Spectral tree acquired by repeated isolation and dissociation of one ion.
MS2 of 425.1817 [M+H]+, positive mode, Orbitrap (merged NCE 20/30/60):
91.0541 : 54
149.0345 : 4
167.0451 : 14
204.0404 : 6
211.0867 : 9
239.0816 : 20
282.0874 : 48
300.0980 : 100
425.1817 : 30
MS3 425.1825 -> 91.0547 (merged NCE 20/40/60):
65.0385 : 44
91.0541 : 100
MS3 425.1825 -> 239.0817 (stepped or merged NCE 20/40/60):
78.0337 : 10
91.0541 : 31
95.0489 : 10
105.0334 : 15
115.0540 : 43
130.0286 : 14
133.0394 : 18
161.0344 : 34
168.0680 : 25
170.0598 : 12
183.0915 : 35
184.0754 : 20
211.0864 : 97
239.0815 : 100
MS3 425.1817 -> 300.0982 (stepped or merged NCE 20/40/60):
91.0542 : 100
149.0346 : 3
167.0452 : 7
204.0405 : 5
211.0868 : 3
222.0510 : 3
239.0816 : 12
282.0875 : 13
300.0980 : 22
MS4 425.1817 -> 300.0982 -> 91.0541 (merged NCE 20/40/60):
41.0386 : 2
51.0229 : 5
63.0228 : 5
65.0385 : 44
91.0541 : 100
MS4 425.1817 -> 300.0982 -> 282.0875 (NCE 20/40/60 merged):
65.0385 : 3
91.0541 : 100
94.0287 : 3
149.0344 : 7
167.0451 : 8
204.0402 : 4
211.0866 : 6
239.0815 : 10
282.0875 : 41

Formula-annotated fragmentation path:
C22H25N4O5+ -(C15H18N4O5)-> C7H7+
C22H25N4O5+ -(C8H14N2O3)-> C14H11N2O2+
C22H25N4O5+ -(C7H11NO)-> C15H14N3O4+ -(C8H7N3O4)-> C7H7+
C22H25N4O5+ -(C7H11NO)-> C15H14N3O4+ -(H2O)-> C15H12N3O3+
Formula	C22H24N4O5
Smiles	COC(=O)C1CCN(C(=O)c2cn(C)c3c(=O)n(Cc4ccccc4)c(=O)[nH]c23)CC1
